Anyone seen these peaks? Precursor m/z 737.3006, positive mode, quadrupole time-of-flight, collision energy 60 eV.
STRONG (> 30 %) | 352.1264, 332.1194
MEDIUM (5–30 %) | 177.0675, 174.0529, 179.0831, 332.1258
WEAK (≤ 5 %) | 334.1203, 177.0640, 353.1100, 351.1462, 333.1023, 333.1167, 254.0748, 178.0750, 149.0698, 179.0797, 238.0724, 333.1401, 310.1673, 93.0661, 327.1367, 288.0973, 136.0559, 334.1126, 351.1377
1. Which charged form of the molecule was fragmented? [2M+H]+
2. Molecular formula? C17H19F3N4O2
3. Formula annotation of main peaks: 352.1264 C17H17F3N3O2+, 174.0529 C8H7F3N+
4. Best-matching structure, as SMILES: c1(CN)cc(NC(=O)c2c(CC)c(CC)n[nH]c2=O)cc(C(F)(F)F)c1
5. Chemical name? N-[3-(aminomethyl)-5-(trifluoromethyl)phenyl]-5,6-diethyl-3-oxo-2,3-dihydropyridazine-4-carboxamide
